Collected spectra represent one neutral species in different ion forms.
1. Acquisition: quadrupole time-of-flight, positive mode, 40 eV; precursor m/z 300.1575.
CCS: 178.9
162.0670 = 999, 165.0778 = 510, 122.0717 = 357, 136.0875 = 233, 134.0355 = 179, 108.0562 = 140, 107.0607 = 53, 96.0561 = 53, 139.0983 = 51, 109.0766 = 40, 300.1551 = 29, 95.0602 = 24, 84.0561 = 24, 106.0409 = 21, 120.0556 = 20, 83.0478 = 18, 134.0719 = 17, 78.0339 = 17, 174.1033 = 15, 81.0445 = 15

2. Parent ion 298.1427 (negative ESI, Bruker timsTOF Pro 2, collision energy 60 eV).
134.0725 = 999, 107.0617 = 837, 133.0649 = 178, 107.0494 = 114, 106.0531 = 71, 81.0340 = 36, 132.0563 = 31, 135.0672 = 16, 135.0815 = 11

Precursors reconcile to 299.1502 from 300.1575 as [M+H]+, 299.1500 from 298.1427 as [M-H]-.
Q: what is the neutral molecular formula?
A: C14H17N7O
Q: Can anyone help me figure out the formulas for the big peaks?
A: from the [M-H]- precursor, 134.0725 C7H8N3-; 132.0563 C7H6N3-; 107.0617 C6H7N2-; 106.0531 C6H6N2-; 81.0340 C5H5O-
Q: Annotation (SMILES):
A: C1CC(NC(=O)Nc2cnc(C3CC3)nc2)Cn2ncnc21
